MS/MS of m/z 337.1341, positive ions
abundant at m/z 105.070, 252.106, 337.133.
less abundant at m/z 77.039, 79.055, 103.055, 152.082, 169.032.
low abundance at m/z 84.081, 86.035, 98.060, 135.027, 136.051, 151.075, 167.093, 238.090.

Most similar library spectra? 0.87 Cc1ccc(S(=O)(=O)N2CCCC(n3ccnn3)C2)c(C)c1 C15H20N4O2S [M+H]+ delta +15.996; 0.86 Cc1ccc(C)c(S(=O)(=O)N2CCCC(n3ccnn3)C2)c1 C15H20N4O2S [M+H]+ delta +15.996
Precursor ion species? [M+H]+
What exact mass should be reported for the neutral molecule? 336.1256
Formula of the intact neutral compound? C15H20N4O3S
Which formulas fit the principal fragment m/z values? 252.106 C13H18NO2S+, 105.070 C8H9+, 103.055 C8H7+
Can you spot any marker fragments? 84.081 = tetrahydropyridinium (piperidine type), 77.039 = phenyl
Predicted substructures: sulfonamide, benzene ring, piperidine
Candidate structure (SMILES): CCc1ccccc1S(=O)(=O)N1CCCCC1c1nc(=O)[nH][nH]1
MS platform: Bruker timsTOF Pro 2
Collision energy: 20/40/60 eV combined
Collision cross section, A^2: 176.7
